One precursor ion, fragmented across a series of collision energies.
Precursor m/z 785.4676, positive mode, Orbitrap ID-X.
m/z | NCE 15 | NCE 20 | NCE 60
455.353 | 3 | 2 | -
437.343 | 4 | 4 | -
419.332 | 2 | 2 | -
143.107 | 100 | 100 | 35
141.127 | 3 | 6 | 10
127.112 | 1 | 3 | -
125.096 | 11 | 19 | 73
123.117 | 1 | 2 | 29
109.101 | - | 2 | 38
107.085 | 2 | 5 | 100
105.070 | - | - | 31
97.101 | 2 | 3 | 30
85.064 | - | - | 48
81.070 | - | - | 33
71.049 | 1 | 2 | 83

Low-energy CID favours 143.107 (C8H15O2+), whereas high-energy CID favours 107.085 (C8H11+).
{"adduct": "[M+H]+", "fragments": "143.107 C8H15O2+, 141.127 C9H17O+, 125.096 C8H13O+, 123.117 C9H15+, 109.101 C8H13+, 107.085 C8H11+, 105.070 C8H9+, 97.101 C7H13+", "formula": "C41H68O14", "class": "Lipids and lipid-like molecules > Steroids and steroid derivatives > Steroidal glycosides", "smiles": "CC(C)(O)C1CCC(C)(C2C(O)CC3(C)C4CC(OC5OC(CO)C(O)C(O)C5O)C5C(C)(C)C(OC6OCC(O)C(O)C6O)CCC56CC46CCC23C)O1", "name": "Astragaloside IV"}
